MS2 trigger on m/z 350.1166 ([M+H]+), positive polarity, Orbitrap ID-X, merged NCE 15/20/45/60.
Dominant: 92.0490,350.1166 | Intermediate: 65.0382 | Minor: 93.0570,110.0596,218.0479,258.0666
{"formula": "C19H16ClN5", "smiles": "Cc1cc(NCc2cccnc2)n2ncc(-c3ccc(Cl)cc3)c2n1", "name": "3-(4-chlorophenyl)-5-methyl-N-(pyridin-3-ylmethyl)pyrazolo[1,5-a]pyrimidin-7-amine"}
